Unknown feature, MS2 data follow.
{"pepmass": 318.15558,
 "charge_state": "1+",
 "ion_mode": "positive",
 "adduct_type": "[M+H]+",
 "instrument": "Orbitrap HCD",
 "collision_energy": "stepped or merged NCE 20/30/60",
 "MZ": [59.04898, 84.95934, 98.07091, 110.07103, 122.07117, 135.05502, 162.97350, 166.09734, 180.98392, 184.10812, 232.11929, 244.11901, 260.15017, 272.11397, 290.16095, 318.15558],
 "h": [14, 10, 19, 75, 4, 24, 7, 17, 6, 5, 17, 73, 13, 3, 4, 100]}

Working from [M+H]+: M = 318.15558 - 1.0073 = 317.1483 Da.
A 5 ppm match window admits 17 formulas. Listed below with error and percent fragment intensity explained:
C10H20ClN9O +1.2 ppm, 90%
C15H19N5O3 -1.5 ppm, 92%
C9H20N9O2P +1.7 ppm, 92%
Tie-break: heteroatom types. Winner C15H19N5O3 (-1.5 ppm, RDBE 9); runner-up C9H20N9O2P needs more element kinds.
Breaking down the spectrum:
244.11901 C12H14N5O+, loss of C3H6O2 (methyl acetate or propionic acid)
232.11929 C11H14N5O+, loss of C4H6O2
135.05502 C7H7N2O+, loss of C8H13N3O2
110.07103 C5H8N3+, loss of C10H12N2O3
98.07091 C4H8N3+, loss of C11H12N2O3
Fragments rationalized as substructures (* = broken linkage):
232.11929 *Nc1cc(C)nn1-c1nc(=O)c2c([nH]1)CCC2
135.05502 *c1nc(=O)c2c([nH]1)CCC2
98.07091 *Nc1cc(C)nn1*
Structure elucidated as CCOCC(=O)Nc1cc(C)nn1-c1nc(=O)c2c([nH]1)CCC2; its formula is C15H19N5O3.
